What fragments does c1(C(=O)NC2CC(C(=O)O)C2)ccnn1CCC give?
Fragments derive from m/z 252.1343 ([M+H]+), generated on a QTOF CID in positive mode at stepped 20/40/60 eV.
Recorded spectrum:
252.135	39
210.088	53
192.078	5
112.051	14
98.061	5
95.025	100
81.035	2
